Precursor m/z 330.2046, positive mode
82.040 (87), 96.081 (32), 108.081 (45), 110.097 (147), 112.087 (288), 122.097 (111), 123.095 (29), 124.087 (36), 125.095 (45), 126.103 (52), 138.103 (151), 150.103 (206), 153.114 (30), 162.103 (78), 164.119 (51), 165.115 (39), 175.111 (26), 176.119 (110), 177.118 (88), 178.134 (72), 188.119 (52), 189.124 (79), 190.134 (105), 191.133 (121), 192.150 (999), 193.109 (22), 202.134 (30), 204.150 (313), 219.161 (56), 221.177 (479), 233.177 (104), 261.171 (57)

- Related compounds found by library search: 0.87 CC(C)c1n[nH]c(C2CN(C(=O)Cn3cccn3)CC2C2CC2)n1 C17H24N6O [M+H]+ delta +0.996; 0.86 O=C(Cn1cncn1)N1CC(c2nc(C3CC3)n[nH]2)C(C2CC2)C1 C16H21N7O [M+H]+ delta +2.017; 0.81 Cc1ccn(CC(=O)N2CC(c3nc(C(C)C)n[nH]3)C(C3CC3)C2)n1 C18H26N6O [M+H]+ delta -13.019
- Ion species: [M+H]+
- Formula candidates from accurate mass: C18H26F3NO (+2.0 ppm), C16H23N7O (+2.8 ppm), C16H31N3S2 (+4.2 ppm); 23 CHNOPSFCl formulas within 10 ppm
- Which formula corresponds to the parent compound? C16H23N7O
- Which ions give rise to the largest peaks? 221.177 C12H21N4+, 204.150 C12H18N3+, 192.150 C11H18N3+
- In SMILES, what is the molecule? CC(C)c1n[nH]c(C2CN(C(=O)Cn3nccn3)CC2C2CC2)n1
- Which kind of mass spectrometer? Bruker timsTOF Pro 2
- Which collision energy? 40 eV
